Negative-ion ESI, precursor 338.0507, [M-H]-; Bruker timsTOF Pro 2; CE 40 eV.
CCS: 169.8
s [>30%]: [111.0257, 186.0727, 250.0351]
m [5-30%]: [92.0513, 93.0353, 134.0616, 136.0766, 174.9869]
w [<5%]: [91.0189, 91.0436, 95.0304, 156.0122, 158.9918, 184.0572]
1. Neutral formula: C15H14FNO5S
2. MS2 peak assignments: 250.0351 C12H9FNO2S-, 174.9869 C6H4FO3S-, 156.0122 C6H6NO2S-, 136.0766 C8H10NO-, 134.0616 C8H8NO-, 111.0257 C6H4FO-, 95.0304 C6H4F-
3. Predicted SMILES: O=C(O)c1cc(F)cc(S(=O)(=O)N(CCO)c2ccccc2)c1
4. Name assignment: 3-fluoro-5-[(2-hydroxyethyl)(phenyl)sulfamoyl]benzoic acid
